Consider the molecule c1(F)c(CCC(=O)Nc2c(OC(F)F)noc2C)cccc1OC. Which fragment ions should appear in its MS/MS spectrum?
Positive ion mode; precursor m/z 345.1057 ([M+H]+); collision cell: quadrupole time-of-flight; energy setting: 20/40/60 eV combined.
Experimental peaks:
[77.039, 6] "C6H5+" | [103.055, 13] "C8H7+" | [109.045, 17] | [125.036, 9] | [138.048, 23] | [139.056, 53] "C8H8FO+" | [153.072, 100] | [165.059, 10] | [181.067, 15] | [190.067, 5] | [191.054, 7] | [325.100, 26] "C15H15F2N2O4+"
Ion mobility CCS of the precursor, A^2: 169.6
